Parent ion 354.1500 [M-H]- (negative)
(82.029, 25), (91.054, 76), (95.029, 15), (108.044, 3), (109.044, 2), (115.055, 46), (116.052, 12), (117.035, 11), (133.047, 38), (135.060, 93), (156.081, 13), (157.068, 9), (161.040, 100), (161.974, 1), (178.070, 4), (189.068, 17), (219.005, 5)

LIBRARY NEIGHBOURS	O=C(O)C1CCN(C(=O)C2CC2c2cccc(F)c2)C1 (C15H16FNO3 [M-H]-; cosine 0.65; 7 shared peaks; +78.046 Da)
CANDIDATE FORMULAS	C21H22FNO3 (-3.1 ppm), C17H26FN3S2 (+5.8 ppm), C18H26ClNO4 (+6.3 ppm), C12H18F5N7 (+8.1 ppm); 57 CHNOPSFCl formulas within 10 ppm
FORMULA	C21H22FNO3
SMILES	O=C(O)CCC(Cc1ccccc1)NC(=O)C1CC1c1cccc(F)c1
NAME	4-{[2-(3-fluorophenyl)cyclopropyl]formamido}-5-phenylpentanoic acid
INSTRUMENT	Bruker timsTOF Pro 2
COLLISION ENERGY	60 eV
CCS	195.5
